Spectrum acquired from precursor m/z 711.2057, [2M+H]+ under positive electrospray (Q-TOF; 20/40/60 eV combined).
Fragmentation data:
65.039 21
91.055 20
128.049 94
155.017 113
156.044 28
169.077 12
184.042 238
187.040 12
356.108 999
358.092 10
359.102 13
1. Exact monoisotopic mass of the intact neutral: 355.0991
2. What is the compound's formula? C18H17N3O3S
3. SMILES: O=C(NCc1cccc(S(=O)(=O)NC)c1)c1ccc2ccccc2n1
